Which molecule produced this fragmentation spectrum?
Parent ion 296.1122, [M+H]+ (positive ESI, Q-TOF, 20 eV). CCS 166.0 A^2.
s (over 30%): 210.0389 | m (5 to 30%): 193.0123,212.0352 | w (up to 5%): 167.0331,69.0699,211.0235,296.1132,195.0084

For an [M+H]+ ion, the uncharged species has mass 296.1122 - 1.0073 = 295.1049 Da.
30 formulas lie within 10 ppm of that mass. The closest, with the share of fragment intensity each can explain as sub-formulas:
C9H18ClN5O4 +0.6 ppm, 94%
C8H18N5O5P +1.2 ppm, 94%
C14H17NO6 -2.2 ppm, 94%
C15H18FNO2S +2.4 ppm, 94%
Spectrum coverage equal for C15H18FNO2S and C14H17NO6. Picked C15H18FNO2S, +2.4 ppm, RDBE 7.
Fragment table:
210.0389 C10H9FNOS+, loss of C5H10O
193.0123 C10H6FOS+, loss of C5H13NO
167.0331 C9H8FS+, loss of C6H11NO2
Cleaved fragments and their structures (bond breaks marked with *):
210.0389 *NC(=O)c1sc2cccc(F)c2c1C
193.0123 *C(=O)c1sc2cccc(F)c2c1C
167.0331 *c1sc2cccc(F)c2c1C
The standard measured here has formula C15H18FNO2S and structure Cc1c(C(=O)NC(C)(C)CCO)sc2cccc(F)c12.
